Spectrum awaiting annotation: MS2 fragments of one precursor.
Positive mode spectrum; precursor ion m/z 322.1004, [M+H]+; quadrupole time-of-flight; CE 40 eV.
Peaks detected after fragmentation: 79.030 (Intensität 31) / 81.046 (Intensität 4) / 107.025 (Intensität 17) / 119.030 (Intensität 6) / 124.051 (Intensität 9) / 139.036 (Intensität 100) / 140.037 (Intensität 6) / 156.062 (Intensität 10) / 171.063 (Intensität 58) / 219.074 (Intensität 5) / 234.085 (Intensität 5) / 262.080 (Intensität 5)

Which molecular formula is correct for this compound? C15H13F2N3O3
Deduced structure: c1cc(F)cc(C(C)(NC(=O)c2cnccn2)C(=O)OC)c1F
